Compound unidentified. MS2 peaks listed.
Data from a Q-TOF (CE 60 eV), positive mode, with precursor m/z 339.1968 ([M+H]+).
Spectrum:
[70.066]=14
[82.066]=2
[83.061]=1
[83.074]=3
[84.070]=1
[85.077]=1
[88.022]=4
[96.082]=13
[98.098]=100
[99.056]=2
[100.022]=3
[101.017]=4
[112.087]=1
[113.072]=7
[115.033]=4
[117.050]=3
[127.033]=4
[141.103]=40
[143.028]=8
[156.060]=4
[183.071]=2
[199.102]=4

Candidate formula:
C15H26N6OS
What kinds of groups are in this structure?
tertiary amine; aniline nitrogen; urea; piperidine; piperazine
Structural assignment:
CCc1nsc(N2CCN(C(=O)NC3CCN(C)CC3)CC2)n1
